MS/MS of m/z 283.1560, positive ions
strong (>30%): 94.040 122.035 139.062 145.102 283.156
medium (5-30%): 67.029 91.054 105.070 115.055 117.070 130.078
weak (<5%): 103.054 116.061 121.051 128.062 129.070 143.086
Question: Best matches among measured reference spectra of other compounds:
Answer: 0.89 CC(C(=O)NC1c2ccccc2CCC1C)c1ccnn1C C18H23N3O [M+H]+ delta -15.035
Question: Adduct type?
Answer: [M+H]+
Question: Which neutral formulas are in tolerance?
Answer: C8H20ClFN8 (+1.3 ppm), C16H18N4O (+2.3 ppm), C14H23N2O2P (-3.5 ppm), C8H22N6O3S (+4.7 ppm); 19 CHNOPSFCl formulas within 10 ppm
Question: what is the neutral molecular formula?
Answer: C16H18N4O
Question: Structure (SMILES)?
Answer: CC1(NC(=O)c2nccnc2N)CCc2ccccc2C1
Question: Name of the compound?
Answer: 3-amino-N-(2-methyl-1,2,3,4-tetrahydronaphthalen-2-yl)pyrazine-2-carboxamide
Question: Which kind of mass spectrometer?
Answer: Bruker timsTOF Pro 2
Question: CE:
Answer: 20/40/60 eV combined
Question: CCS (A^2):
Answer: 171.7
